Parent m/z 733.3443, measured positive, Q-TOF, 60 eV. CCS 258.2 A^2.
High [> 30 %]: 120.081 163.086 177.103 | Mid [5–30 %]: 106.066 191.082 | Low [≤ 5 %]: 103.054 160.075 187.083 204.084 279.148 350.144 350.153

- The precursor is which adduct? [2M+H]+
- What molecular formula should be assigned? C20H22N4O3
- Major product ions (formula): 191.082 C10H11N2O2+; 177.103 C10H13N2O+; 163.086 C9H11N2O+; 120.081 C8H10N+; 106.066 C7H8N+
- What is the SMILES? NC(=O)NC(Cc1ccccc1)C(=O)NC1CCN(c2ccccc2)C1=O
